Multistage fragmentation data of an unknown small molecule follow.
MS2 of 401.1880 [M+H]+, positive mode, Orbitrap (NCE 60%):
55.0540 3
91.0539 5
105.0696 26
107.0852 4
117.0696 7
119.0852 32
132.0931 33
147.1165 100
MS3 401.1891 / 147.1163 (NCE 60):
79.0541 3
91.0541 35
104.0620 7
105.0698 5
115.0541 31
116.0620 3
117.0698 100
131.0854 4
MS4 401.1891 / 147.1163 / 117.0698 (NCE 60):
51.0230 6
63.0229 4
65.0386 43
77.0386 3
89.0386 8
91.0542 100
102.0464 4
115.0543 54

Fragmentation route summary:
C22H29N2O3S+, minus C11H14N2O3S gives C11H15+, minus C2H6 gives C9H9+
State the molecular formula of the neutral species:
C22H28N2O3S
Candidate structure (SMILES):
CC(C)(C)c1ccc(CN(C(=O)Nc2ccccc2)C2CCS(=O)(=O)C2)cc1
Chemical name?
1-(4-tert-butylbenzyl)-1-(1,1-dioxidotetrahydrothiophen-3-yl)-3-phenylurea
